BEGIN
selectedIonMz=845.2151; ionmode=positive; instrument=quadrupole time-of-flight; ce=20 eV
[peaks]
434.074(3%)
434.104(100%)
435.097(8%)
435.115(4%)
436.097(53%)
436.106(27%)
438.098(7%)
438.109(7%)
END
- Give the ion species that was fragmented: [2M+Na]+
- Molecular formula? C19H23Cl2N3O3
- Precursor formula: C38H46Cl4N6NaO6+
